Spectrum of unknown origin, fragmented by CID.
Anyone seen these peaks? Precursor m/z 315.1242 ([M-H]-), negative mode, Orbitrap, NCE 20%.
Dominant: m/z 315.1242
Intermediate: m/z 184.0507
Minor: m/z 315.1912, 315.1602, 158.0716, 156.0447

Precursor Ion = C19H15N4O-
Fragments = 184.0507 C10H6N3O-; 156.0447 C10H6NO-
Formula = C19H16N4O
Rdbe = 14
Groups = amide, benzene ring, indole, pyrazole
Smiles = O=C(Cn1ccc2ccccc21)Nc1ccc(-c2ccn[nH]2)cc1
